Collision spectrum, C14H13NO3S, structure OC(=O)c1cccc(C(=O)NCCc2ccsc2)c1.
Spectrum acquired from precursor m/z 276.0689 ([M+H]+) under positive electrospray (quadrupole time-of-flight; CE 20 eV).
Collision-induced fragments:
over 30%: 111.027 149.024
5 to 30%: 166.050 276.069
up to 5%: 121.029 259.042
